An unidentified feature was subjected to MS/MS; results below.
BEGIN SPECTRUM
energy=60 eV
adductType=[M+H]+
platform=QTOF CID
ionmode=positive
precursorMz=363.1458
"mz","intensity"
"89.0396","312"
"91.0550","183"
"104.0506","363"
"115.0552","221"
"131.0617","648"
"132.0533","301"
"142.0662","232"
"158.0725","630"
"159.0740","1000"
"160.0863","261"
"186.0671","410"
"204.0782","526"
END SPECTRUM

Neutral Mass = 362.1379
Precursor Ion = C20H19N4O3+
Fragments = 186.0671 C10H8N3O+, 158.0725 C9H8N3+, 104.0506 C7H6N+
Diagnostic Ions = 91.0550 = benzyl/tropylium
Formula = C20H18N4O3
Rdbe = 14
Groups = carboxylic acid, amide, benzene ring
Smiles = Cc1cc(-n2cncn2)ccc1C(=O)N1Cc2ccccc2CC1C(=O)O
